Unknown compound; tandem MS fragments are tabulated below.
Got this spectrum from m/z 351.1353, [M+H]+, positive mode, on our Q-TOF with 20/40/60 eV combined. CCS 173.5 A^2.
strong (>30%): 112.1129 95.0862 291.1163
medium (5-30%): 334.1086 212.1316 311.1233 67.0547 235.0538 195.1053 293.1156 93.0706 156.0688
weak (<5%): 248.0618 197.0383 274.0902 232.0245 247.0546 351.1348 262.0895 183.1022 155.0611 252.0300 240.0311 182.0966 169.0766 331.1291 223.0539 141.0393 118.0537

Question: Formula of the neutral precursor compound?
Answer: C15H21F3N2O2S
Question: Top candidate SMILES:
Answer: CS(=O)(=O)c1ccc(NC2CCCC(CN)C2)c(C(F)(F)F)c1
